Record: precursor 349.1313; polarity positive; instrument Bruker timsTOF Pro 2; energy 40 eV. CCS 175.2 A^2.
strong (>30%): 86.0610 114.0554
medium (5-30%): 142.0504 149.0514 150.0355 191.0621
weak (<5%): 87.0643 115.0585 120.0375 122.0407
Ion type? [M+H]+. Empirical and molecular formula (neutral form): C16H17FN4O4. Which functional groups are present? amide, lactam, benzene ring, morpholine, aryl fluoride. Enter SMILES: Cc1nc(C(NC(=O)CN2CCOCC2=O)c2ccccc2F)no1.
